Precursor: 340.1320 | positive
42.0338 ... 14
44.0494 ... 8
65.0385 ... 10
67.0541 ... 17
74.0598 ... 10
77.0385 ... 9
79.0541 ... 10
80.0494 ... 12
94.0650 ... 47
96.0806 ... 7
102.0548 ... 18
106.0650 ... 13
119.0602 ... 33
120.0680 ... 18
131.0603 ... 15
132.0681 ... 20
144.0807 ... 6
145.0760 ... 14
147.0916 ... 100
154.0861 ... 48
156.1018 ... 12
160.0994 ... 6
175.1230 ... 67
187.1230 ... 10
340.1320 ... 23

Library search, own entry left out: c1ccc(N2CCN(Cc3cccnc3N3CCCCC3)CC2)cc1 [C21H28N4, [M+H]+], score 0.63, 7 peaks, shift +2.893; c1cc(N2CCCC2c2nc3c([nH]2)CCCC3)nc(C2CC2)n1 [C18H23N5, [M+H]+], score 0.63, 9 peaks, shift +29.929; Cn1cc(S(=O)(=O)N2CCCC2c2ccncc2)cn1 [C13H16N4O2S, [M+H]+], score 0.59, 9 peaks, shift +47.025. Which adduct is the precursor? [M+H]+. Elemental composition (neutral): C15H21N3O4S. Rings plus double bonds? 7. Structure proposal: COC(=O)CN1CCC(N2c3ccccc3N(C)S2(=O)=O)CC1. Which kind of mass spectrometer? Orbitrap ID-X, MSn scans merged into one pseudo-MS2. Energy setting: stepped or merged NCE 20/30/40/60.
